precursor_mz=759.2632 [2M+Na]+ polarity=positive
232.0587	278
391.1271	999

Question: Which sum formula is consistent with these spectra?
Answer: C20H20N2O5
Question: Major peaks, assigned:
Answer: 391.1271 C20H20N2NaO5+
Question: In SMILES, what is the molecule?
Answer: COc1cccc(C(=O)NCC(=O)N2CCc3ccccc3C2C(=O)O)c1
Question: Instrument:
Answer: Bruker timsTOF Pro 2
Question: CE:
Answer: 40 eV
Question: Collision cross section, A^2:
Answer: 254.4
